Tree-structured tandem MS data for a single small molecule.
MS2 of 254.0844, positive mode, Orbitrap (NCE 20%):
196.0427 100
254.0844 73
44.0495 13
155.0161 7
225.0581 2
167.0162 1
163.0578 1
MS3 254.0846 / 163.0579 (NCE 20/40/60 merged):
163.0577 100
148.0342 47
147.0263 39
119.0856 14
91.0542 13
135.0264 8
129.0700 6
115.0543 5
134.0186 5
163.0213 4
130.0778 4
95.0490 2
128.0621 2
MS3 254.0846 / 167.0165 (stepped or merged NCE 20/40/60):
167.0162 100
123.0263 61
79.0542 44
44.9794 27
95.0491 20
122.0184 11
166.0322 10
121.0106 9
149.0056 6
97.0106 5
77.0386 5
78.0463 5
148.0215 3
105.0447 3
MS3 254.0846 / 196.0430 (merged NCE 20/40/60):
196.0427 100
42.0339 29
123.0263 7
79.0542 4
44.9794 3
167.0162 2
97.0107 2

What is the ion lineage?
C12H16NO3S+, minus C2H5NO3 gives C10H11S+
C12H16NO3S+, minus C4H9NO gives C8H7O2S+
C12H16NO3S+, minus C3H6O gives C9H10NO2S+
{"adduct": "[M+H]+", "formula": "C12H15NO3S", "smiles": "O=C(O)c1cc2c(s1)C1(CCNCC1)OCC2"}
